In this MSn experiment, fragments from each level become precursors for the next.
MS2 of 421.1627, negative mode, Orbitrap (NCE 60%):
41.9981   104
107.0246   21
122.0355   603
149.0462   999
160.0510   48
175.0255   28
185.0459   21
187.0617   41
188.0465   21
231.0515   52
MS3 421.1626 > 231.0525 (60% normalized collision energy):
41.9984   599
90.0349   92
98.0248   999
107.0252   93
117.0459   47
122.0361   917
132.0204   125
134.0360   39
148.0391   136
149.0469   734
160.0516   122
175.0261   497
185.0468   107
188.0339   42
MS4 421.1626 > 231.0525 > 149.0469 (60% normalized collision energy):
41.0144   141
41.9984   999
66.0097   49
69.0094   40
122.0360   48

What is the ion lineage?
C21H21N6O4- -(C11H14N2O)-> C10H7N4O3- -(C4H2O2)-> C6H5N4O-
1. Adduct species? [M-H]-
2. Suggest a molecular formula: C21H22N6O4
3. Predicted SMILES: Cc1ccc(N2CCN(C(=O)CCC(=O)Nc3ccc4[nH]c(=O)[nH]c4n3)CC2=O)cc1
